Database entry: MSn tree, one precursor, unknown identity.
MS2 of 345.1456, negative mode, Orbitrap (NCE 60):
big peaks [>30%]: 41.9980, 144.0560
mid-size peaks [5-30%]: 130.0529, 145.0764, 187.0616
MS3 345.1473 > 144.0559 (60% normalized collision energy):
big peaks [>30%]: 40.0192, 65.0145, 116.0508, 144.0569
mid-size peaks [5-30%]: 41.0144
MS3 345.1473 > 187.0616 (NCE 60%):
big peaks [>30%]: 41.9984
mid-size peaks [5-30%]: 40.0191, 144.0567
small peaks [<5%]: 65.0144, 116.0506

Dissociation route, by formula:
C19H17N6O- -(C11H11N3O)-> C8H6N3-
C19H17N6O- -(C10H10N2)-> C9H7N4O-
Adduct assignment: [M-H]-. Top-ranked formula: C19H18N6O. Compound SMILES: [nH]1nc(-c2ccccn2)cc1C(=O)NCCc1nc2ccccc2n1C.
